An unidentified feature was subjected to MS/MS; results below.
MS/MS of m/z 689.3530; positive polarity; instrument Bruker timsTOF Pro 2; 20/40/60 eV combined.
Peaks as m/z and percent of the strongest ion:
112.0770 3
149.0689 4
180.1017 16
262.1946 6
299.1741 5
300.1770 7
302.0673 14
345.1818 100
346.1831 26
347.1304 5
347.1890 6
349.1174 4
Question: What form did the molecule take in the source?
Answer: [2M+H]+
Question: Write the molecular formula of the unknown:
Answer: C19H24N2O4
Question: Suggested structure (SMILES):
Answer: O=C(NC(Cc1ccccc1)C(=O)O)C1CCN(C(=O)C2CC2)CC1
Question: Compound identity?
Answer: 2-[(1-cyclopropanecarbonylpiperidin-4-yl)formamido]-3-phenylpropanoic acid
